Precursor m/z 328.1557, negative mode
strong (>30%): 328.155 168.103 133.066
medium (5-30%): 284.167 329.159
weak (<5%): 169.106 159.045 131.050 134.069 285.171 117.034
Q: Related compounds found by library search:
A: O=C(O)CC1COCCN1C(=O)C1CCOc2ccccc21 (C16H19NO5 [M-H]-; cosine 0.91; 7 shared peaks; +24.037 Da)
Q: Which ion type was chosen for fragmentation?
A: [M-H]-
Q: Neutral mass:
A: 329.1627
Q: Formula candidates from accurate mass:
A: C19H23NO4 (+0.8 ppm), C13H24N5O3P (+3.9 ppm), C14H29F2NOS2 (-8.8 ppm), C15H19N7O2 (+9.0 ppm); 36 CHNOPSFCl formulas within 10 ppm
Q: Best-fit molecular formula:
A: C19H23NO4
Q: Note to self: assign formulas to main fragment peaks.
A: 284.167 C18H22NO2-; 168.103 C9H14NO2-; 159.045 C10H7O2-; 133.066 C9H9O-
Q: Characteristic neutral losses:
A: CO2 (carbon dioxide) to 284.167
Q: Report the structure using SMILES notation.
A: O=C(C1CCOc2ccccc21)N1CC2CCCCC2(C(=O)O)C1
Q: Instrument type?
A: Bruker timsTOF Pro 2
Q: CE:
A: stepped 20/40/60 eV
Q: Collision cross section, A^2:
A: 183.8
